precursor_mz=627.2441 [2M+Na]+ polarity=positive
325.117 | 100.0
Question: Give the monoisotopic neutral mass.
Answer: 302.1267
Question: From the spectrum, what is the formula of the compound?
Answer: C16H18N2O4
Question: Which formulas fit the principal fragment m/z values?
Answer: 325.117 C16H18N2NaO4+
Question: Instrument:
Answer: Bruker timsTOF Pro 2
Question: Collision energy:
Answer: 20 eV
Question: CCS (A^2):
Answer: 260.5
